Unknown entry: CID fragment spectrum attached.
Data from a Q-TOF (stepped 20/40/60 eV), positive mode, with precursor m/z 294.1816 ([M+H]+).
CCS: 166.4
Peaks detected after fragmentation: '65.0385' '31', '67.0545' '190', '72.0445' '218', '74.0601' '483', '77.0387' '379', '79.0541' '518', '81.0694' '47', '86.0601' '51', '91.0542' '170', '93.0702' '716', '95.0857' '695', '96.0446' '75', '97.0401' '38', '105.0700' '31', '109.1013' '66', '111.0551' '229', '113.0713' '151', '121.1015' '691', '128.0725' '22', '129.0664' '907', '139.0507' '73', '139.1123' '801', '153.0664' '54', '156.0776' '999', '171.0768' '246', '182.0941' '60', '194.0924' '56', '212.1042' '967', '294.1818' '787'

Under [M+H]+, neutral M equals 294.1816 - 1.0073 = 293.1743 Da.
Mass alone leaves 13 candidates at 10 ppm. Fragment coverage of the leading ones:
C15H23N3O3 +1.3 ppm, 100%
C13H25F2N3S +2.0 ppm, 58%
C9H24N7O2P +4.8 ppm, 81%
C8H20FN9O2 +6.6 ppm, 69%
C13H22F3N3O +9.6 ppm, 56%
In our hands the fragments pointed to C15H23N3O3: +1.3 ppm, RDBE 6.
Given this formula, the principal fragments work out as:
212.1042 C9H14N3O3+, loss of C6H10
156.0776 C6H10N3O2+, loss of C9H14O
139.1123 C9H15O+, loss of C6H9N3O2
129.0664 C5H9N2O2+, loss of C10H15NO
93.0702 C7H9+, loss of C8H15N3O3
Annotated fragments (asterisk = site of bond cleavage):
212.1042 *OCCC(*)NC(=O)Nc1c(C)noc1C
156.0776 *NC(=O)Nc1c(C)noc1C
139.1123 *C1CCOC2(CCCC2)C1
Answer: C15H23N3O3, Cc1noc(C)c1NC(=O)NC1CCOC2(CCCC2)C1
